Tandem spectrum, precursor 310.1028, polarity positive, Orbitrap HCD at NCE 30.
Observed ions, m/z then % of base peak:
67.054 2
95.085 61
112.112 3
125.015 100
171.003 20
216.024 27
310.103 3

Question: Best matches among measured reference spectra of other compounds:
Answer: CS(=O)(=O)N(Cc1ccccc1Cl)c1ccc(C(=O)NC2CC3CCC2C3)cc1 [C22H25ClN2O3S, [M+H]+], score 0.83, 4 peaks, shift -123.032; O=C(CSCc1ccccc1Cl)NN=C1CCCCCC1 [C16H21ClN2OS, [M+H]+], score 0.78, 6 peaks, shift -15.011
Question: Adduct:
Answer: [M+H]+
Question: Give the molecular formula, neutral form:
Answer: C16H20ClNOS
Question: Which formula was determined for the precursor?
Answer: C16H21ClNOS+
Question: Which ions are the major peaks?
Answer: 216.024 C9H11ClNOS+; 125.015 C7H6Cl+; 95.085 C7H11+
Question: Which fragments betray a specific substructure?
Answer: 125.015 = chlorobenzyl
Question: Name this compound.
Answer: N-bicyclo[2.2.1]hept-2-yl-2-[(2-chlorobenzyl)sulfanyl]acetamide
Question: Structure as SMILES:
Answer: O=C(CSCc1ccccc1Cl)NC1CC2CCC1C2
